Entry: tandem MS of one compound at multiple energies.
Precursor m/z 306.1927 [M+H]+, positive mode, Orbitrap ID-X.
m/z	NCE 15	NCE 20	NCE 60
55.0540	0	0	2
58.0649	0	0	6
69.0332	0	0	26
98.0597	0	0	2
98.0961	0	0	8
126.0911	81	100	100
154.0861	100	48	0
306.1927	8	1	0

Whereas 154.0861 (C8H12NO2+) is the most intense fragment under gentle conditions, 126.0911 (C7H12NO+) prevails under harsh ones.
1. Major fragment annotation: 154.0861 C8H12NO2+; 126.0911 C7H12NO+; 69.0332 C4H5O+
2. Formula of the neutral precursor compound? C15H23N5O2
3. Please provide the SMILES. CCC(C(=O)N1CC(n2nc(C)nc2C)C1)N1CCCC1=O
